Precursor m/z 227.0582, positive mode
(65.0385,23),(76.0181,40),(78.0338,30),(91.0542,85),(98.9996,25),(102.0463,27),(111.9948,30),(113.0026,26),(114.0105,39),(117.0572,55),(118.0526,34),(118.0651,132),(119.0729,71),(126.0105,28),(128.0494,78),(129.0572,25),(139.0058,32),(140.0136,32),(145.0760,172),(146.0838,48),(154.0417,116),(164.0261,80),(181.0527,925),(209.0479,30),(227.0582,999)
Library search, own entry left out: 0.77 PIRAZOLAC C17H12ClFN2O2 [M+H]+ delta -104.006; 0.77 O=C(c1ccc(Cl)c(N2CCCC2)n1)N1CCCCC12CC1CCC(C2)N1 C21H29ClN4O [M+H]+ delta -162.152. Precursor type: [M+H]+. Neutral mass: 226.0509. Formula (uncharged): C10H11ClN2O2. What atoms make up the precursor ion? C10H12ClN2O2+. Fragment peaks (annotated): 181.0527 C9H10ClN2+; 164.0261 C9H7ClN+; 146.0838 C9H10N2+; 145.0760 C9H9N2+; 128.0494 C9H6N+. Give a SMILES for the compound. O=C(O)c1ccc(Cl)c(N2CCCC2)n1. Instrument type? Orbitrap ID-X, MSn scans merged into one pseudo-MS2. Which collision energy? merged NCE 15/20/30/40/60.
